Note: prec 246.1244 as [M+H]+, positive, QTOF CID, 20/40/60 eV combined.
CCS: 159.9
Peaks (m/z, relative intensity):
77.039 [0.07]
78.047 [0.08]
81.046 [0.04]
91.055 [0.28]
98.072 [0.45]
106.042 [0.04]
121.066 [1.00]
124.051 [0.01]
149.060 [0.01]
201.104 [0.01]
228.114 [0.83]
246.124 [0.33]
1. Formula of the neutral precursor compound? C13H15N3O2
2. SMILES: COc1cccc(CC(=O)Nc2cc(C)n[nH]2)c1
3. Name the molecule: 2-(3-methoxyphenyl)-N-(3-methyl-1H-pyrazol-5-yl)acetamide
